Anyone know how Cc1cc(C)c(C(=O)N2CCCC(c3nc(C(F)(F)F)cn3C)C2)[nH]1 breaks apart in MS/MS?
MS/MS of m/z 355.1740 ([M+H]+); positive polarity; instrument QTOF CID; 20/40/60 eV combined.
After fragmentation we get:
over 30%: 205.096 [C9H12F3N2+], 234.123 [C10H15F3N3+] | 5 to 30%: 122.061 [C7H8NO+], 163.049 [C6H6F3N2+] | up to 5%: 164.056 [C6H7F3N2+], 355.175 [C17H22F3N4O+]
Collision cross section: 177.7
